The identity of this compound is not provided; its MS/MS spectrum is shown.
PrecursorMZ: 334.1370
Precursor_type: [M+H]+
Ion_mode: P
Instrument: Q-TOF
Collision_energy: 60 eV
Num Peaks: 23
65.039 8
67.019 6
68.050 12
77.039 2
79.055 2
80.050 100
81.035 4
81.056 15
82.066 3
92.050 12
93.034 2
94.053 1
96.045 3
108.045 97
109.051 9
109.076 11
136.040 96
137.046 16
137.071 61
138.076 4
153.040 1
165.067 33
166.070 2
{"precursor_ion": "C17H18F2N3O2+", "formula": "C17H17F2N3O2", "groups": "amide; benzene ring; aryl fluoride", "name": "4-(5,8-difluoro-1,2,3,4-tetrahydroquinoline-1-carbonyl)-2,5,6-trimethyl-2,3-dihydropyridazin-3-one", "smiles": "Cc1nn(C)c(=O)c(C(=O)N2CCCc3c(F)ccc(F)c32)c1C"}
